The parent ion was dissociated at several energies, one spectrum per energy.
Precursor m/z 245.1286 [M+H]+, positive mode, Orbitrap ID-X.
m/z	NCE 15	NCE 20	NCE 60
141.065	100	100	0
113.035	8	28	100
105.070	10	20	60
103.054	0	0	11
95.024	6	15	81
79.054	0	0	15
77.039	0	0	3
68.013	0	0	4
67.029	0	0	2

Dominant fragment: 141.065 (C6H9N2O2+) at low energy, 113.035 (C4H5N2O2+) at high energy.
Assign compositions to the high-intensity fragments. 141.065 C6H9N2O2+, 113.035 C4H5N2O2+, 105.070 C8H9+, 103.054 C8H7+, 95.024 C4H3N2O+, 79.054 C6H7+
Predicted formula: C14H16N2O2
Which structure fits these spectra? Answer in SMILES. CCOC(=O)c1cncn1C(C)c1ccccc1
Assigned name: Etomidate
